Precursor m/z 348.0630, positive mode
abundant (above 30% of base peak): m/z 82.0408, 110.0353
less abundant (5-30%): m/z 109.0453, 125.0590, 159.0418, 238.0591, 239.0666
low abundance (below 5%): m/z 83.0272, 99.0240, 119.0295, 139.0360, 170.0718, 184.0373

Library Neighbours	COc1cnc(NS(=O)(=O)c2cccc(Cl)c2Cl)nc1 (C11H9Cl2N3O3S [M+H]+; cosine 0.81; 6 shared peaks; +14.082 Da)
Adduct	[M+H]+
Candidate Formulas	C13H12F3N3O3S (+1.7 ppm), C11H9N9O3S (+2.4 ppm), C10H16ClF6NOS (+3.4 ppm), C16H11F2N3O2S (+5.0 ppm); 108 CHNOPSFCl formulas within 10 ppm
Formula	C13H12F3N3O3S
Groups	methoxy, sulfonamide, benzene ring, pyrimidine, trifluoromethyl
Smiles	COc1cnc(NS(=O)(=O)c2ccc(C(F)(F)F)cc2C)nc1
Instrument	Bruker timsTOF Pro 2
Collision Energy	60 eV
Ccs	174.2
